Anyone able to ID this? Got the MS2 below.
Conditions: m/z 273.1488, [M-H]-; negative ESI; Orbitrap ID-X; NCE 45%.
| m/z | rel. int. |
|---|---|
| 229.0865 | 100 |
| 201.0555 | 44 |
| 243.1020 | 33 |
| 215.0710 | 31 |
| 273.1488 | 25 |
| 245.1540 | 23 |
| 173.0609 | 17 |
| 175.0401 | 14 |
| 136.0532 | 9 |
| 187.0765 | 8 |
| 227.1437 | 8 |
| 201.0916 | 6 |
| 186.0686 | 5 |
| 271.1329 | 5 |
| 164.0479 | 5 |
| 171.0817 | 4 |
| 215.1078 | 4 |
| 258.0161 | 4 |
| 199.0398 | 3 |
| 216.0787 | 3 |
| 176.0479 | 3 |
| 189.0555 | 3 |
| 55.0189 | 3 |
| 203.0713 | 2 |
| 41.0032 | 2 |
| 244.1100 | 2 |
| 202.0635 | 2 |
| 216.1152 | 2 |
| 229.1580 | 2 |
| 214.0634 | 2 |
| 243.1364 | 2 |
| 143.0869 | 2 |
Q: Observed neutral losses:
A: CO (carbon monoxide) to 245.1540
Q: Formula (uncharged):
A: C17H22O3
Q: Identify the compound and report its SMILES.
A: CCC(C)C=C(C)C=Cc1cc(O)c(C)c(O)c1C=O
